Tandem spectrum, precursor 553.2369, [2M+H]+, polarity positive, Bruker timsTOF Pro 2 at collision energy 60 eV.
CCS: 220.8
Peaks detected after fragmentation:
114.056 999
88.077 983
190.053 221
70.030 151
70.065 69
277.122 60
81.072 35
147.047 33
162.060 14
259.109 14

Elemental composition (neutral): C11H20N2O4S. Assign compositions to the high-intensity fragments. 190.053 C7H12NO3S+, 114.056 C5H8NO2+, 88.077 C4H10NO+. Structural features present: sulfone, urea, morpholine. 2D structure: O=C(NCC1CCCCS1(=O)=O)N1CCOCC1.
